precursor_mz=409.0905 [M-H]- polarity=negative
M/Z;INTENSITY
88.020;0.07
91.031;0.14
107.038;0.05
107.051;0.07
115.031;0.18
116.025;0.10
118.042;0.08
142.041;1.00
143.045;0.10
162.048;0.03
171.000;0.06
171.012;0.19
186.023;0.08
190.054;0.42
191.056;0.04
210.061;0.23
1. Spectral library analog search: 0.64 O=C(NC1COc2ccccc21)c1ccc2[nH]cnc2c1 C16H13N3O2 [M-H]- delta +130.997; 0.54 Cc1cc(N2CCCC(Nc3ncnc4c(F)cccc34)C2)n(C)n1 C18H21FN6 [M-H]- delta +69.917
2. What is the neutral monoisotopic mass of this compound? 410.0973
3. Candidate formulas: C16H16F2N6O3S (+1.2 ppm), C13H14F4N6O5 (+3.9 ppm), C15H23F5O3S2 (-7.6 ppm), C17H21ClF2O7 (+8.3 ppm); 236 CHNOPSFCl formulas within 10 ppm
4. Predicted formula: C16H16F2N6O3S
5. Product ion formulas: 190.054 C8H5FN5-; 186.023 C7H8NO3S-
6. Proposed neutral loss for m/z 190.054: C8H10FNO3S
7. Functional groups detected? methoxy; sulfonamide; benzene ring
8. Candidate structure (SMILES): COc1ccc(S(=O)(=O)N2CC(Nc3ccc4nnc(C(F)F)n4n3)C2)cc1
9. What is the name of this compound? N-[3-(difluoromethyl)-[1,2,4]triazolo[4,3-b]pyridazin-6-yl]-1-(4-methoxybenzenesulfonyl)azetidin-3-amine
10. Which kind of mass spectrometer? Bruker timsTOF Pro 2
11. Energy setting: 40 eV
12. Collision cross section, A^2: 188.2
